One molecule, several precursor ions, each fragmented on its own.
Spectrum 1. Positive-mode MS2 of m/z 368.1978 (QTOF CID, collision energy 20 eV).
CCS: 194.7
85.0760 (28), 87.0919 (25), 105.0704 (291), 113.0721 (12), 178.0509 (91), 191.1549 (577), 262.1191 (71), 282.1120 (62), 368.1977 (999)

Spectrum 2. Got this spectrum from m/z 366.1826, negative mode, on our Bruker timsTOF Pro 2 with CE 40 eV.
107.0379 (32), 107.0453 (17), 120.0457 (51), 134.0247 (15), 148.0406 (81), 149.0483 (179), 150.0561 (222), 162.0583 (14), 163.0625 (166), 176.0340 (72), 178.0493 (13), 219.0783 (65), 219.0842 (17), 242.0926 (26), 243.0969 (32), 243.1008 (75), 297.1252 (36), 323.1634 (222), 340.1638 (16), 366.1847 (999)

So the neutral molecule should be 367.1905 from 368.1978 as [M+H]+, 367.1899 from 366.1826 as [M-H]-.
formula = C21H25N3O3
fragments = from the [M-H]- precursor, 176.0340 C9H6NO3-; 163.0625 C9H9NO2-; 150.0561 C8H8NO2-; 149.0483 C8H7NO2-; 148.0406 C8H6NO2-
smiles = CC(=O)Nc1ccc(O)c(C(=O)N2CCN(Cc3cccc(C)c3)CC2)c1
